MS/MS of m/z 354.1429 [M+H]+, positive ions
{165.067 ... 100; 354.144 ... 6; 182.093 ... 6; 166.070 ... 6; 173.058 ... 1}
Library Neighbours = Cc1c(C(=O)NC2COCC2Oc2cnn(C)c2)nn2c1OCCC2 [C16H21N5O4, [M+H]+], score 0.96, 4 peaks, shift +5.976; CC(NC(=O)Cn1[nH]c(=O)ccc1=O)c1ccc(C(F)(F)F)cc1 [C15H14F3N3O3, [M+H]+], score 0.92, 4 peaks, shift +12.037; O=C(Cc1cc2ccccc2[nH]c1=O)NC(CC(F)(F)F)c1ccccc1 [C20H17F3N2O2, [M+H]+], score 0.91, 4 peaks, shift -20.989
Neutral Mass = 353.1351
Formula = C17H18F3N3O2
Fragments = 182.093 C8H12N3O2+, 165.067 C8H9N2O2+
Rdbe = 9
Smiles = Cc1c(C(=O)NC(C)(c2ccccc2)C(F)(F)F)nn2c1OCCC2
Name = 3-methyl-N-(1,1,1-trifluoro-2-phenylpropan-2-yl)-5H,6H,7H-pyrazolo[3,2-b][1,3]oxazine-2-carboxamide
Instrument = Bruker timsTOF Pro 2
Collision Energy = 20 eV
Ccs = 178.0
